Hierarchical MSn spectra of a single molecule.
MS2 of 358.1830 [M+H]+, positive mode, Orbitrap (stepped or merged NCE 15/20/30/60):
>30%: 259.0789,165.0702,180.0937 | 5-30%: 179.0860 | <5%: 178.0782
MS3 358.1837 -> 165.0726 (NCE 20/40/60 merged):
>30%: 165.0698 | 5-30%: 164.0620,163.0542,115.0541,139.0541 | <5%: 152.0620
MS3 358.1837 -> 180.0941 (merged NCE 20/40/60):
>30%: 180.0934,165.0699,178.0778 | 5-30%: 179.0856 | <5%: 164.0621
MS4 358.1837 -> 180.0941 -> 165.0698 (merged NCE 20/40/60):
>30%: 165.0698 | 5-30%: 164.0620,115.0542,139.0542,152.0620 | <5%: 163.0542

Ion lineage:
C21H28NO2S+ -(C7H16NO2S)-> C14H12+ -(CH3)-> C13H9+
1. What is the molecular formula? C21H27NO2S
2. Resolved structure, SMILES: Cc1ccc(C(NC2CCCCC2)c2cccc(S(C)(=O)=O)c2)cc1
3. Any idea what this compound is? N-[(3-methanesulfonylphenyl)(4-methylphenyl)methyl]cyclohexanamine
